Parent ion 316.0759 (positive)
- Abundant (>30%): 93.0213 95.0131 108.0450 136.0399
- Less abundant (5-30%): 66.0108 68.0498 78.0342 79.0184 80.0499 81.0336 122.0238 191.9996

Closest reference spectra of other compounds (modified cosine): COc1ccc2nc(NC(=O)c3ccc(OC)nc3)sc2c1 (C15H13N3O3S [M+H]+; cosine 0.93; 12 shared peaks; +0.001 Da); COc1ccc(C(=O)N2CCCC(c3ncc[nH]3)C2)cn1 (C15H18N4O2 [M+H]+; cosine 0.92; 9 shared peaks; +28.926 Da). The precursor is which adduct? [M+H]+. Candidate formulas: C15H13N3O3S (+2.7 ppm), C16H6FN7 (+5.6 ppm), C17H14ClNO3 (+7.6 ppm), C9H18ClN3O5S (+9.7 ppm); 62 CHNOPSFCl formulas within 10 ppm. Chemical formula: C15H13N3O3S. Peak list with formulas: 191.9996 C8H4N2O2S+, 136.0399 C7H6NO2+, 108.0450 C6H6NO+, 93.0213 C5H3NO+, 80.0499 C5H6N+, 79.0184 C5H3O+, 78.0342 C5H4N+, 68.0498 C4H6N+. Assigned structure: COc1ccc(C(=O)Nc2nc3c(OC)cccc3s2)cn1. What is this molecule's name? 6-methoxy-N-(4-methoxy-1,3-benzothiazol-2-yl)pyridine-3-carboxamide. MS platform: Bruker timsTOF Pro 2. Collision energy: 60 eV. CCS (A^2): 172.2.
